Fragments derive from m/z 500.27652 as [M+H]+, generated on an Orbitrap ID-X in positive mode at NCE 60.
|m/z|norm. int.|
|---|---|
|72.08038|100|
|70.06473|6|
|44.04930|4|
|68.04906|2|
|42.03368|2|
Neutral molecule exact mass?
499.2696
Formula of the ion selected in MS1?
C28H34N7O2+
Lost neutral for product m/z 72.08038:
C24H24N6O2
Which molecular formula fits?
C28H33N7O2
Assign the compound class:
Indoles and derivatives / N-alkylindoles
SMILES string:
C=CC(=O)Nc1cc(Nc2nccc(-c3cn(C)c4ccccc34)n2)c(OC)cc1N(C)CCN(C)C
What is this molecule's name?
osimertinib
